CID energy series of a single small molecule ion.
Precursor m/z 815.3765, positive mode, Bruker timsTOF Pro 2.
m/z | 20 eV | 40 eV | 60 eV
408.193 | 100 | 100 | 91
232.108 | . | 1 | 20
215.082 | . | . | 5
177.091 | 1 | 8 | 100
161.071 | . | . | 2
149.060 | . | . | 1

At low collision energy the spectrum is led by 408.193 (C23H26N3O4+); at high energy, 177.091 (C11H13O2+) takes over.
- Adduct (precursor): [2M+H]+
- Give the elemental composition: C23H25N3O4
- Canonical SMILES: Cc1cccc2c(=O)n(CCC(=O)NC(C)(C)c3ccc4c(c3)OCCO4)cnc12
